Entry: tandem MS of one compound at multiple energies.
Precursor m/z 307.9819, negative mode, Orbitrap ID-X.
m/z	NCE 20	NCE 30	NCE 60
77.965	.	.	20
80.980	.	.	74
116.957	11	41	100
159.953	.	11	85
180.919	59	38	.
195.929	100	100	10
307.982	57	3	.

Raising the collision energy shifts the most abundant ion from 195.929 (C4H3ClNO2S2-) to 116.957 (C4H2ClS-).
adduct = [M-H]-
formula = C10H12ClNO4S2
smiles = C1(NS(=O)(=O)c2ccc(Cl)s2)(C(=O)O)CCCC1
name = 1-(5-chlorothiophene-2-sulfonamido)cyclopentane-1-carboxylic acid
